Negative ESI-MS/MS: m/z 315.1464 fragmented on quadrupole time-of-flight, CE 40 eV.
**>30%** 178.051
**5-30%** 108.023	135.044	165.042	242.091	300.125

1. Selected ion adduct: [M-H]-
2. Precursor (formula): C16H19N4O3-
3. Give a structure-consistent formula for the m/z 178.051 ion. C9H8NO3-
4. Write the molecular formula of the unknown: C16H20N4O3
5. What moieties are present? amide; methoxy; benzene ring; piperidine
6. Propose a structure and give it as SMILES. COc1cccc(C(=O)N2CCCCC2c2nc[nH]n2)c1OC
